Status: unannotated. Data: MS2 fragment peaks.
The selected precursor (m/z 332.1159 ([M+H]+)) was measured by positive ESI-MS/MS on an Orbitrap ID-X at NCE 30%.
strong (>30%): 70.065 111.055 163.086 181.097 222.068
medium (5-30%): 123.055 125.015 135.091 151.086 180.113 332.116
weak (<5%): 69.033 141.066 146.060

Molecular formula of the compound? C17H18ClN3O2. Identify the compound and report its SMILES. Cc1ccc(=O)n(CC2CN(C(=O)Cc3ccc(Cl)cc3)C2)n1.
